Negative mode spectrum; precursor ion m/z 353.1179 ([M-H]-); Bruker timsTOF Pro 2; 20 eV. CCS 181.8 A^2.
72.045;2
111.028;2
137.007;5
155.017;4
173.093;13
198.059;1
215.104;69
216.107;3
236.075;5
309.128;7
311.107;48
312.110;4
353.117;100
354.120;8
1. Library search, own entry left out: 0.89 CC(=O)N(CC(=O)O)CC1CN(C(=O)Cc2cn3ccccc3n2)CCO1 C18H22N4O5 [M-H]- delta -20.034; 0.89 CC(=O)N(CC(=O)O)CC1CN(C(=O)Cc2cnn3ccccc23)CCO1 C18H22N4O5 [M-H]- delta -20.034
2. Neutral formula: C16H22N2O5S
3. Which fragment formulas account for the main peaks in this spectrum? 311.107 C14H19N2O4S-, 215.104 C9H15N2O4-, 173.093 C7H13N2O3-
4. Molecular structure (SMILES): CC(=O)N(CC(=O)O)CC1CN(C(=O)Cc2ccc(C)s2)CCO1
5. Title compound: 2-[N-({4-[2-(5-methylthiophen-2-yl)acetyl]morpholin-2-yl}methyl)acetamido]acetic acid
